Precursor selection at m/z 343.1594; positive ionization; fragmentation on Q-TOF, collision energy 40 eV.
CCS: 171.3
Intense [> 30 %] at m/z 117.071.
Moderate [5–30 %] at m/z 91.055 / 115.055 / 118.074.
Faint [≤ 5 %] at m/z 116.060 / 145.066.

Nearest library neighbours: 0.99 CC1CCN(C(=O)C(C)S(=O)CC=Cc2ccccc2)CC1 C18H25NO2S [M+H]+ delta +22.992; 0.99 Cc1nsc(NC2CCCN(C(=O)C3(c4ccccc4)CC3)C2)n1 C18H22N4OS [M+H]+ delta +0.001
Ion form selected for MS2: [M+H]+
What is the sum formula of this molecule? C18H22N4OS
Annotate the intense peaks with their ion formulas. 117.071 C9H9+; 115.055 C9H7+; 91.055 C7H7+
Translate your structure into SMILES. Cc1nsc(N2CCCN(C(=O)C3(c4ccccc4)CC3)CC2)n1
